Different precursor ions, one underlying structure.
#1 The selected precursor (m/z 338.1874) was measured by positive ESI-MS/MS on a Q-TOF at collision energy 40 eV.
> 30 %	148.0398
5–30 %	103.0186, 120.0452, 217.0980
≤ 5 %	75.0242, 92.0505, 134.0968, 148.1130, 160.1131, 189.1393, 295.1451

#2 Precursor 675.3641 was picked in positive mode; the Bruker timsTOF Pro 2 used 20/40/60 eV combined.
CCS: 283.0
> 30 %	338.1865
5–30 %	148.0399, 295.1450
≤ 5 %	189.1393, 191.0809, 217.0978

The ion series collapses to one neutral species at 337.1801 from 338.1874 as [M+H]+, 337.1784 from 675.3641 as [2M+H]+.
1. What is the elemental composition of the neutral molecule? C20H23N3O2
2. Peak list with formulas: from the [2M+H]+ precursor, 338.1865 C20H24N3O2+; 295.1450 C18H19N2O2+; 217.0978 C12H13N2O2+; 189.1393 C12H17N2+; 148.0399 C8H6NO2+
3. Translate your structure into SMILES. Cc1cccc(N2CCN(C(=O)c3ccc(C(N)=O)cc3)CC2)c1C
